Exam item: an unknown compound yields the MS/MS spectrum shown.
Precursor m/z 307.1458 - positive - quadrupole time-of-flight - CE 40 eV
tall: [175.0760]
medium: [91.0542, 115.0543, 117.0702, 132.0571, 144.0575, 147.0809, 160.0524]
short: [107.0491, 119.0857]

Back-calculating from [M+H]+, 307.1458 - 1.0073 yields a neutral mass of 306.1385 Da.
Within 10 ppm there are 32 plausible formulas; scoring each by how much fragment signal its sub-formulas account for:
C17H23O3P +0.1 ppm, 100%
C18H23ClO2 -0.4 ppm, 100%
C16H19FN2O3 +1.8 ppm, 100%
Fragment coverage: C16H19FN2O3 equals C17H23O3P. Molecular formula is C16H19FN2O3 (+1.8 ppm, RDBE 8).
Interpreting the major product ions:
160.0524 C10H8O2+, loss of C6H12FN2O
147.0809 C10H11O+, loss of C6H9FN2O2
144.0575 C10H8O+, loss of C6H12FN2O2
132.0571 C9H8O+, loss of C7H12FN2O2
117.0702 C9H9+, loss of C7H11FN2O3
115.0543 C9H7+, loss of C7H13FN2O3
91.0542 C7H7+, loss of C9H13FN2O3
Proposed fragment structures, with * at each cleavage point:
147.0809 *c1cccc2cc(C(*)C)oc12
144.0575 *c1cccc2cc(C(*)C)oc12
The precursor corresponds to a C16H19FN2O3 species with structure COc1cccc2cc(C(C)NC(=O)C3(F)CCNC3)oc12.
Configuration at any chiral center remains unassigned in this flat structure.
